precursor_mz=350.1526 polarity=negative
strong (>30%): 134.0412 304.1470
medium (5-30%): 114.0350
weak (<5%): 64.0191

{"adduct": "[M+HCOO]-", "neutral_mass": "305.1540", "formula": "C16H20FN3O2", "precursor_ion": "C17H21FN3O4-", "groups": "amide; tertiary amine; benzene ring; indole; morpholine; aryl fluoride", "smiles": "O=C(NCCCN1CCOCC1)c1cc2cc(F)ccc2[nH]1", "instrument": "Orbitrap ID-X, MSn scans merged into one pseudo-MS2", "collision_energy": "NCE 15/20/40/60 merged"}
